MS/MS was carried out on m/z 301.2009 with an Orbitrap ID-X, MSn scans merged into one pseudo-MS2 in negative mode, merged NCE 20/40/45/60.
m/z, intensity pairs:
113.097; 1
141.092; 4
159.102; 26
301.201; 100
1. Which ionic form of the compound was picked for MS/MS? [M-H]-
2. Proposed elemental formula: C16H30O5
3. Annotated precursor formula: C16H29O5-
4. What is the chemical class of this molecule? Fatty acids and conjugates
5. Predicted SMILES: CC(C)(CCCCOCCCCC(C)(C)C(=O)O)C(=O)O
6. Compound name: Gemcabene
